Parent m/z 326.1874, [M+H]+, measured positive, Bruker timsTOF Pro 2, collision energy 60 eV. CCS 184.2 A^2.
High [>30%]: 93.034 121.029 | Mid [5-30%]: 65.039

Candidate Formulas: C9H24FN9OS (-2.3 ppm), C19H23N3O2 (+3.4 ppm), C12H20FN9O (+8.1 ppm), C24H23N (-9.0 ppm); 26 CHNOPSFCl formulas within 10 ppm
Formula: C19H23N3O2
Smiles: O=C(c1ccc(OCC2CC2)cc1)N1CCCC(c2ccn[nH]2)C1
